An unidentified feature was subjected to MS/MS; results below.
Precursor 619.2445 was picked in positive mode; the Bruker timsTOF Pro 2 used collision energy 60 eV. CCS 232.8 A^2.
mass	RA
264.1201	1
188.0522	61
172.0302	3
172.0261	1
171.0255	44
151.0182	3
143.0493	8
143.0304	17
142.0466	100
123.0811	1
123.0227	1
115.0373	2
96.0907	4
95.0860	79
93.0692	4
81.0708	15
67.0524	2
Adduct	[2M+H]+
Formula	C16H17F2NO3
Groups	carboxylic acid, amide, benzene ring, aryl fluoride
Smiles	O=C(CC1=CCCCC1)NC(C(=O)O)c1cc(F)ccc1F
